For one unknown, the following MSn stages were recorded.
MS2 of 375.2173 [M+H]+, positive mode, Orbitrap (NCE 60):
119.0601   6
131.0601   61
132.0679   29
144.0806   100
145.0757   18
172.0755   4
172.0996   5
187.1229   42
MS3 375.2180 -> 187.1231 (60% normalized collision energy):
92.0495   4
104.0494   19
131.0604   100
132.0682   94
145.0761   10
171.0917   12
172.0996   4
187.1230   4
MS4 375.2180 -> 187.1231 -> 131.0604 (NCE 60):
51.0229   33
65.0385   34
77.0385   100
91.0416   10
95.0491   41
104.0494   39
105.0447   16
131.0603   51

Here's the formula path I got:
C23H27N4O+ -(C11H12N2O)-> C12H15N2+ -(C4H8)-> C8H7N2+
formula: C23H26N4O
smiles: C(C(C)C)C(NC(=O)Cc1cn(C)c2ccccc12)c1nc2ccccc2[nH]1
